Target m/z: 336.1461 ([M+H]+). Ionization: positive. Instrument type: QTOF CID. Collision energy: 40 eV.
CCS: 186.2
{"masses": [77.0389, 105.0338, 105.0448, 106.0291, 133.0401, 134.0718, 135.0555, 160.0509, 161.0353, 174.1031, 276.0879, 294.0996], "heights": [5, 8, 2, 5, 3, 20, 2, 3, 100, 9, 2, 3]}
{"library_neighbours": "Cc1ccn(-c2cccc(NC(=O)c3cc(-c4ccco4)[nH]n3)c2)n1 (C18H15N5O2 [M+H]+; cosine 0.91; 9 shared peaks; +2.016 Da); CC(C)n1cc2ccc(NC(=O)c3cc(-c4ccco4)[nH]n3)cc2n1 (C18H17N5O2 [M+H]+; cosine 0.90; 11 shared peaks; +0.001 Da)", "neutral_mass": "335.1382", "candidate_formulas": "C18H17N5O2 (+1.8 ppm), C12H24F3NO4S (+3.0 ppm), C13H18ClN9 (+4.3 ppm), C9H24Cl2FN7O (-4.5 ppm); 50 CHNOPSFCl formulas within 10 ppm", "formula": "C18H17N5O2", "diagnostic_ions": "77.0389 = phenyl", "name": "5-(furan-2-yl)-N-[1-(propan-2-yl)-1H-indazol-6-yl]-1H-pyrazole-3-carboxamide", "smiles": "c1(NC(=O)c2cc(-c3ccco3)[nH]n2)ccc2cnn(C(C)C)c2c1"}
